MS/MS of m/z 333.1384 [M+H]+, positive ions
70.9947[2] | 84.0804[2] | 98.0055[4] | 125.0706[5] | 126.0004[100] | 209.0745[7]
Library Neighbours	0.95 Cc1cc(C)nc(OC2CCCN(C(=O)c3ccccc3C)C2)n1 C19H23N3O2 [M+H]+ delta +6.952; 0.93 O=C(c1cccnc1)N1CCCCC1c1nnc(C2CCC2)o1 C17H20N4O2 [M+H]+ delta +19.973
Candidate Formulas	C9H20N10S2 (-0.8 ppm), C16H20N4O2S (+1.3 ppm), C13H19ClF2N6 (-5.0 ppm); 29 CHNOPSFCl formulas within 5 ppm
Formula	C16H20N4O2S
Precursor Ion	C16H21N4O2S+
Fragments	209.0745 C10H13N2OS+, 126.0004 C5H4NOS+, 125.0706 C6H9N2O+
Smiles	N1(C(=O)c2scnc2C)CCCC(Oc2nc(C)cc(C)n2)C1
Instrument	Orbitrap ID-X
Collision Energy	NCE 60
